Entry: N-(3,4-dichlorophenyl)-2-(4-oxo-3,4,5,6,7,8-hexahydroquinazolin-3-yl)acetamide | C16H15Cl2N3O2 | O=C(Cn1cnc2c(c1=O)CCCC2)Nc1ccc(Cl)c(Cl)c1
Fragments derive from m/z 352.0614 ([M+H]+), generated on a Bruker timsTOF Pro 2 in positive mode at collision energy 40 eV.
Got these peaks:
mass, Relative intensity
151.0873, 1.000
163.0871, 0.104
124.0761, 0.072
135.0921, 0.051
352.0620, 0.043
167.0138, 0.033
173.9882, 0.028
Collision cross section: 188.3
